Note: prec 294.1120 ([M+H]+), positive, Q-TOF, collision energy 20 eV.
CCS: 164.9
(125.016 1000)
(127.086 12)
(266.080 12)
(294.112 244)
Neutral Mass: 293.1043
Candidate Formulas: C10H19N3O5S (+0.6 ppm), C13H16ClN5O (+1.3 ppm), C15H16FNO4 (-5.5 ppm), C11H20NO6P (+6.5 ppm); 33 CHNOPSFCl formulas within 10 ppm
Formula: C13H16ClN5O
Rdbe: 8
Smiles: Clc1ccc(Cn2nnnc2N2CCCOCC2)cc1
Name: 4-{1-[(4-chlorophenyl)methyl]-1H-1,2,3,4-tetrazol-5-yl}-1,4-oxazepane
